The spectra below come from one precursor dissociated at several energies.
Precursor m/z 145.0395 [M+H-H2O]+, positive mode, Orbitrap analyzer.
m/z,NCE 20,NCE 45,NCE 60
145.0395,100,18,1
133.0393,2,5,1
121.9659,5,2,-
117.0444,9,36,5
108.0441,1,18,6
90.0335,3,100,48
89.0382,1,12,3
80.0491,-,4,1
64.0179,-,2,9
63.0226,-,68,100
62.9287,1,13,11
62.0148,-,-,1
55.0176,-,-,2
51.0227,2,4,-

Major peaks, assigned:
117.0444 C7H5N2+
Best-fit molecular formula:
C8H6N2O2
Best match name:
pyrrolo[1,2-b]pyridazine-7-carboxylic acid
SMILES:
O=C(O)c1ccc2cccnn12
